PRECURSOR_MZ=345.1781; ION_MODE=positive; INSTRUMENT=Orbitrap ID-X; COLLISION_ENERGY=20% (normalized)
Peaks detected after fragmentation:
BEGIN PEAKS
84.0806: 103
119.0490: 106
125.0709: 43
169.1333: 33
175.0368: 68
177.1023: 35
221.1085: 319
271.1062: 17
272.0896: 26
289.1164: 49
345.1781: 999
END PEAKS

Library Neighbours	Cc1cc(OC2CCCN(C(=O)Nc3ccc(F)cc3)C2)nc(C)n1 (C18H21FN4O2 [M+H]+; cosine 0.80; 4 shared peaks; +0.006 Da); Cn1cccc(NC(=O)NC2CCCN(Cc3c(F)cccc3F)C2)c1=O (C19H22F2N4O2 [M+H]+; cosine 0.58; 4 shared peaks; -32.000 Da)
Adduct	[M+H]+
Formula	C17H23F3N2O2
Smiles	FC(F)(F)Oc1ccc(CN2CCC(C(=O)NC(C)(C)C)C2)cc1
